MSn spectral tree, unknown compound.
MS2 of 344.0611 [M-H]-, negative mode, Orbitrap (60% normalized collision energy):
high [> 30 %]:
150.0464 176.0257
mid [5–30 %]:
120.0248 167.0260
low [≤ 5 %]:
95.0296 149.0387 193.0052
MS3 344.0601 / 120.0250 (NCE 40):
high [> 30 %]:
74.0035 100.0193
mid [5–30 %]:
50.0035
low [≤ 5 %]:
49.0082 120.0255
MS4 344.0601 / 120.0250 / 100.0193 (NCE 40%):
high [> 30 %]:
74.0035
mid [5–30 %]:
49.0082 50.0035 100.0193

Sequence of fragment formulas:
C17H12ClFN3O2-, minus C10H9ClN2O2 gives C7H3FN-, minus FH gives C7H2N-
1. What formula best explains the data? C17H13ClFN3O2
2. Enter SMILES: O=C(Nc1n[nH]c2ccc(F)cc12)C1CCOc2ccc(Cl)cc21
